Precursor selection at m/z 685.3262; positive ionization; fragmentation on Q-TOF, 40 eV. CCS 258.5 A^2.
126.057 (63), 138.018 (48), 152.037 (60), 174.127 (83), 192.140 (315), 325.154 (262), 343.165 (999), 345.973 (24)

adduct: [2M+H]+
neutral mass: 342.1580
formula: C19H22N2O4
smiles: COc1cc(=O)[nH]cc1C(=O)N1CCCC(CO)(c2ccccc2)C1
name: 5-[3-(hydroxymethyl)-3-phenylpiperidine-1-carbonyl]-4-methoxy-1,2-dihydropyridin-2-one
